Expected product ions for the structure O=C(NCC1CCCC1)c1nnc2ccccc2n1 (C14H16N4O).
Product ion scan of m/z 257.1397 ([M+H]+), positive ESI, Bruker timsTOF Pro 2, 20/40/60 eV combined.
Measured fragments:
74.0151 4
75.0231 14
76.0199 7
83.0858 6
102.0342 71
105.0455 3
130.0406 38
132.0561 9
157.0516 17
158.0355 27
175.0624 87
257.1404 100
